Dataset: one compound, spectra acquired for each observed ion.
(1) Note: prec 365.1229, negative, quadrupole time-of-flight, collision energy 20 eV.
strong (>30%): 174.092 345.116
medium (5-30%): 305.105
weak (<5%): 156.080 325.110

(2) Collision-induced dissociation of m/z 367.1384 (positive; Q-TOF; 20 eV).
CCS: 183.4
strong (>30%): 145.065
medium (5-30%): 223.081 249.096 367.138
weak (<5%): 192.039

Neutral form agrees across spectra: 366.1302 from 365.1229 as [M-H]-; 366.1311 from 367.1384 as [M+H]+.
Q: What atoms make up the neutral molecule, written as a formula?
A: C17H17F3N4O2
Q: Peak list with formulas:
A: from the [M-H]- precursor, 345.116 C17H15F2N4O2-, 305.105 C17H13N4O2-, 174.092 C11H12NO-
Q: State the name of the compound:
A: 1-[1-(1-benzofuran-2-yl)ethyl]-1-methyl-3-[1-(2,2,2-trifluoroethyl)-1H-pyrazol-4-yl]urea
Q: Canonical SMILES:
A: CC(c1cc2ccccc2o1)N(C)C(=O)Nc1cnn(CC(F)(F)F)c1
